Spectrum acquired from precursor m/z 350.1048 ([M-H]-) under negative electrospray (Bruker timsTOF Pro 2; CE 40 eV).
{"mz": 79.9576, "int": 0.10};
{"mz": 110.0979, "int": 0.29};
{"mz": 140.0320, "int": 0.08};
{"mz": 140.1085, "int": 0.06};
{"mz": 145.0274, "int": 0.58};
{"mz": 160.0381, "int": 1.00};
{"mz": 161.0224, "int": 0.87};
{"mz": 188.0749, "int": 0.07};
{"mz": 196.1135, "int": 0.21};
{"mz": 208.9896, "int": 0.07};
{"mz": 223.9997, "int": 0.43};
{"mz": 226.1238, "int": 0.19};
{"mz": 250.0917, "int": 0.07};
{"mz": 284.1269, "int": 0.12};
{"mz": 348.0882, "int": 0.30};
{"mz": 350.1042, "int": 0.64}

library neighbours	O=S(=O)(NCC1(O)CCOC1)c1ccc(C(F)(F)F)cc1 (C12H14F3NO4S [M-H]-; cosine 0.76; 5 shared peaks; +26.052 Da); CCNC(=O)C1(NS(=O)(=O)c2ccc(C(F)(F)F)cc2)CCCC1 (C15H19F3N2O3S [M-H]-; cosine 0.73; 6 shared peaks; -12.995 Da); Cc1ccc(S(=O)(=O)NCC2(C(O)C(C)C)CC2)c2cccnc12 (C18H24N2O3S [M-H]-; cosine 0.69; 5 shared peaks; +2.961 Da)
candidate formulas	C15H20F3NO3S (+1.4 ppm), C20H17NO5 (+4.0 ppm), C18H19F2NO2S (+4.6 ppm), C20H18ClN3O (-5.0 ppm); 83 CHNOPSFCl formulas within 10 ppm
formula	C15H20F3NO3S
smiles	O=S(=O)(NC1CCCCCC1CO)c1ccccc1C(F)(F)F
